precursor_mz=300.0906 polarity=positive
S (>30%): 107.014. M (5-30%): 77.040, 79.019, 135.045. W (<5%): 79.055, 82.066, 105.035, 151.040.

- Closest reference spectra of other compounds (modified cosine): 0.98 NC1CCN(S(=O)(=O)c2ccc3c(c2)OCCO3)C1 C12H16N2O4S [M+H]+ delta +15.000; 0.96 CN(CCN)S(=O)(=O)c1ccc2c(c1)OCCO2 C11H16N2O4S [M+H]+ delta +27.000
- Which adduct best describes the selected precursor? [M+H]+
- Predicted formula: C13H17NO5S
- Main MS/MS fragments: 135.045 C8H7O2+, 107.014 C6H3O2+, 79.019 C5H3O+, 77.040 C6H5+
- Any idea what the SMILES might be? CC1(O)CCN(S(=O)(=O)c2ccc3c(c2)OCCO3)C1
- Instrument: Bruker timsTOF Pro 2
- Which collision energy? 60 eV
- CCS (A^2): 164.0
